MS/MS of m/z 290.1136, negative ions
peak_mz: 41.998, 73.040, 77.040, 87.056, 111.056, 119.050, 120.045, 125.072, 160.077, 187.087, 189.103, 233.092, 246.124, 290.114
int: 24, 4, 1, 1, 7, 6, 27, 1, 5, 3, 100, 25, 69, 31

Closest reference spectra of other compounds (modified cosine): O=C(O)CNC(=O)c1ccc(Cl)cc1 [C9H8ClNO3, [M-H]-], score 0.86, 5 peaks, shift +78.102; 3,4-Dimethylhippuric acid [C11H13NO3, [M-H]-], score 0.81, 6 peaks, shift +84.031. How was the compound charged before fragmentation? [M-H]-. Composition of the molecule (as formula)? C14H17N3O4. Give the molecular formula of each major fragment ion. 246.124 C13H16N3O2-, 189.103 C11H13N2O-, 120.045 C7H6NO-. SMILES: NCC(=O)N1CC(NC(=O)c2ccccc2)CC1C(=O)O. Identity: Danegaptide. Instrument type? Orbitrap ID-X, MSn scans merged into one pseudo-MS2. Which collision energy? merged NCE 20/30/40/60.
